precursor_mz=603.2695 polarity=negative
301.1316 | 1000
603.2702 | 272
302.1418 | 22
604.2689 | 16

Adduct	[2M-H]-
Formula	C15H18N4O3
Fragments	301.1316 C15H17N4O3-
Instrument	Bruker timsTOF Pro 2
Collision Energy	20 eV
Ccs	246.8
